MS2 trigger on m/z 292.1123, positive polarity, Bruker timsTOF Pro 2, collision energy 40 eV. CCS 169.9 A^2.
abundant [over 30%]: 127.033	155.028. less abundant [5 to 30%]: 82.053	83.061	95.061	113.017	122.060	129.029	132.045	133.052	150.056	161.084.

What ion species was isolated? [M+H]+
Empirical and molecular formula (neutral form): C14H17N3O2S
What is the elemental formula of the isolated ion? C14H18N3O2S+
Annotate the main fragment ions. 155.028 C6H7N2OS+; 133.052 C8H7NO+; 127.033 C5H7N2S+; 122.060 C7H8NO+; 113.017 C4H5N2S+
Candidate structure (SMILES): CCOc1ccc(NC(=O)CSc2nccn2C)cc1
